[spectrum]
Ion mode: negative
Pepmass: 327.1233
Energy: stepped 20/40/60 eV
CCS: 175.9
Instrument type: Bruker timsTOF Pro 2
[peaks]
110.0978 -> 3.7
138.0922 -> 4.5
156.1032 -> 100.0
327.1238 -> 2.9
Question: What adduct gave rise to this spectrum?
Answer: [M-H]-
Question: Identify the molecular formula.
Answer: C14H21ClN4O3
Question: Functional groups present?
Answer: carboxylic acid, urea, piperidine, pyrazole, aryl chloride
Question: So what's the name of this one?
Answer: 3-(1-{[(4-chloro-1-methyl-1H-pyrazol-3-yl)methyl]carbamoyl}piperidin-2-yl)propanoic acid
Question: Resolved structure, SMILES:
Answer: Cn1cc(Cl)c(CNC(=O)N2CCCCC2CCC(=O)O)n1
